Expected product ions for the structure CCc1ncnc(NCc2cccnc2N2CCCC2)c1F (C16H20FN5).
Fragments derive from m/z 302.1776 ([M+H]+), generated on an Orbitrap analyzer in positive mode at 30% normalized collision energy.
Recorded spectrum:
	149.1071 [7%] C9H13N2+
	161.1071 [100%] C10H13N2+
	191.0339 [40%]
	246.1125 [4%]
